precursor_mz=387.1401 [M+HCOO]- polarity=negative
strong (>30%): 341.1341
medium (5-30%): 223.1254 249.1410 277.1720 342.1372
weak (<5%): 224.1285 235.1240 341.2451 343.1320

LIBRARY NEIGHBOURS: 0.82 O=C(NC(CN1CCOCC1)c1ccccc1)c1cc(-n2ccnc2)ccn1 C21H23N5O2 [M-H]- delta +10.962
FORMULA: C16H23FN2O3S
FRAGMENTS: 341.1341 C16H22FN2O3S-, 277.1720 C16H22FN2O-, 249.1410 C14H18FN2O-, 223.1254 C12H16FN2O-
RDBE: 6
SMILES: CC(C)C(NC(=O)CN1CCS(=O)(=O)CC1)c1ccc(F)cc1
INSTRUMENT: Bruker timsTOF Pro 2
COLLISION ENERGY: 20 eV
CCS: 187.7
